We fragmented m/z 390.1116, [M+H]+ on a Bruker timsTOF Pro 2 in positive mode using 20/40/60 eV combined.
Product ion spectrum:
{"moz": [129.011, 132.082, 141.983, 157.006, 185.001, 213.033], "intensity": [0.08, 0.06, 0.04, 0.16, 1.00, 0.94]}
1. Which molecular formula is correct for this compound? C20H20ClNO5
2. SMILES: CCOc1c(Cl)cc(C(=O)NC2(C(=O)O)Cc3ccccc3C2)cc1OC
